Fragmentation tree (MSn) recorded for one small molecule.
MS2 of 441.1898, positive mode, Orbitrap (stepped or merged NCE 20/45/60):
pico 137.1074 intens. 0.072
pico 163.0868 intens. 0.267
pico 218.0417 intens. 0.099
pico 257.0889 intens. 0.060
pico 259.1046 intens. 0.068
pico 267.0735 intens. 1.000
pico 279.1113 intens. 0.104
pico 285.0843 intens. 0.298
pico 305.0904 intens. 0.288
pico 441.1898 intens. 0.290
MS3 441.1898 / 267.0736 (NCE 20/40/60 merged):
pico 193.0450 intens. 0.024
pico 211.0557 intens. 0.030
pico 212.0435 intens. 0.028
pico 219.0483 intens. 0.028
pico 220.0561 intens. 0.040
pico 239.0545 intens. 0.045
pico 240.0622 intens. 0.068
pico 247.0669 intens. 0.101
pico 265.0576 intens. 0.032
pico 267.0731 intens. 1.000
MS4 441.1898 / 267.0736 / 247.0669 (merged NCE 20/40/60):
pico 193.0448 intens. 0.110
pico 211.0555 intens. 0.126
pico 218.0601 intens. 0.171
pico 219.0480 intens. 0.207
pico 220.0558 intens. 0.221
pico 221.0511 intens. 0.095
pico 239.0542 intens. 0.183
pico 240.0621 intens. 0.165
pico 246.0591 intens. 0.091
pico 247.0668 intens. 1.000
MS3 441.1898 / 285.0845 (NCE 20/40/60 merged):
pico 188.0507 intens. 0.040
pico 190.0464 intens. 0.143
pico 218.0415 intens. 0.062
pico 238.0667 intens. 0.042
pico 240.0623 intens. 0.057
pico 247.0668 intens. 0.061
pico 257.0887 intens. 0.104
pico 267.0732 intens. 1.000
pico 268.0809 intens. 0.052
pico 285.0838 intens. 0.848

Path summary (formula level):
C24H24F3N4O+, minus C8H13FN2 gives C16H11F2N2O+
State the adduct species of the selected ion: [M+H]+. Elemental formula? C24H23F3N4O. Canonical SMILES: CC(C)c1ccc(NC(=O)c2c(-c3cc(F)ccc3F)ccnc2N2CCC(F)C2)cn1. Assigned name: Nav1.1 activator 1.
